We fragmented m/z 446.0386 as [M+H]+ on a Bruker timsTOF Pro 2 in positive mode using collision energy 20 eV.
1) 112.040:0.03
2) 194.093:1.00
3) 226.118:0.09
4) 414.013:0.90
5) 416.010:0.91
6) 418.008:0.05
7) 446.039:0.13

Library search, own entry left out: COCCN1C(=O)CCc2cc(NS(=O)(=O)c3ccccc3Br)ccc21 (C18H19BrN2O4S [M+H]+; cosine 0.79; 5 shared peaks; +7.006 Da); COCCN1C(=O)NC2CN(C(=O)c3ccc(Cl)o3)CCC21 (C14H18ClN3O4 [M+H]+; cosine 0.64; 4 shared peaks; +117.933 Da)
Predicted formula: C16H20BrN3O5S
Molecular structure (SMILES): COC(=O)NCCCc1nc(C(C)(C)S(=O)(=O)c2ccc(Br)cc2)no1
Title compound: methyl N-(3-{3-[2-(4-bromobenzenesulfonyl)propan-2-yl]-1,2,4-oxadiazol-5-yl}propyl)carbamate
